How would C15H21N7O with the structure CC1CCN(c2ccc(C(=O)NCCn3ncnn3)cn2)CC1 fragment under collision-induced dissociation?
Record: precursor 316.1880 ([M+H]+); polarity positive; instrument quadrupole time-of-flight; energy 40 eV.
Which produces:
247.164 4
245.177 65
244.145 4 C14H18N3O+
243.161 26
232.145 15 C13H18N3O+
203.118 100 C12H15N2O+
202.134 13 C12H16N3+
190.148 6
189.078 9
176.131 58 C11H16N2+
176.083 3 C9H10N3O+
175.099 7
146.072 5 C8H8N3+
100.112 4 C6H14N+
98.097 9 C6H12N+
